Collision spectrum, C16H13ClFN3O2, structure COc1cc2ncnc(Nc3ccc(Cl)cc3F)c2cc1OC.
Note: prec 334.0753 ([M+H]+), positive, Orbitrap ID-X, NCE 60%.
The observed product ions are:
strong (>30%): 290.049 [C14H10ClFN3O+] 318.044 [C15H10ClFN3O2+]
medium (5-30%): 273.046 289.041 298.037 [C15H9ClN3O2+]
weak (<5%): 241.040 242.048 260.038 [C13H8ClFN3+] 270.043 [C14H9ClN3O+] 288.033 [C14H8ClFN3O+] 319.051 [C15H11ClFN3O2+] 334.075 [C16H14ClFN3O2+]
